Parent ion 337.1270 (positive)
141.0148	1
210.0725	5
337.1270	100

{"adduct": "[M+H]+", "formula": "C16H15F3N4O", "name": "4-[4-(2,6-difluorobenzoyl)piperazin-1-yl]-5-fluoro-6-methylpyrimidine", "smiles": "c1(F)cccc(F)c1C(=O)N1CCN(c2ncnc(C)c2F)CC1", "instrument": "Orbitrap ID-X", "collision_energy": "20% (normalized)"}
